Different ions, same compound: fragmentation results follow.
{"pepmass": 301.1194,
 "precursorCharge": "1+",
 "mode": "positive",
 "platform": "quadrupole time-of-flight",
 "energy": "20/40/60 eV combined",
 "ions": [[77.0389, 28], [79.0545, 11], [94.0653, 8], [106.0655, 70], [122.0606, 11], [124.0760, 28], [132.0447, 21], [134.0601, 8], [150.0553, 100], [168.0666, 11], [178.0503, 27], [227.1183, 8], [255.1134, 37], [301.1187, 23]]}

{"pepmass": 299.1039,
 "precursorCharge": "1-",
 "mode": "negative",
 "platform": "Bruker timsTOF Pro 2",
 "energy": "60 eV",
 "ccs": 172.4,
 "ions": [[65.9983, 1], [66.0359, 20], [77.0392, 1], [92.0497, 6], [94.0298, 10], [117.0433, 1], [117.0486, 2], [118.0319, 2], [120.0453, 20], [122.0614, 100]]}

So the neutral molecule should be 300.1121 from 301.1194 as [M+H]+; 300.1112 from 299.1039 as [M-H]-.
Question: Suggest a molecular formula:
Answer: C16H16N2O4
Question: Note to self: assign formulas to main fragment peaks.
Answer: from the [M+H]+ precursor, 255.1134 C15H15N2O2+; 150.0553 C8H8NO2+; 124.0760 C7H10NO+; 106.0655 C7H8N+; 77.0389 C6H5+
Question: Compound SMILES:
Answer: O=C(O)CN(C(=O)c1noc2c1CCCC2)c1ccccc1
